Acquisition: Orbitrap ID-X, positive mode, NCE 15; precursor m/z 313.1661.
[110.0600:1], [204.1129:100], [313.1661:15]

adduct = [M+H]+
formula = C17H20N4O2
fragments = 204.1129 C11H14N3O+
smiles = c1cc(OCC2CCN(C(=O)c3cnccn3)CC2)c(C)cn1
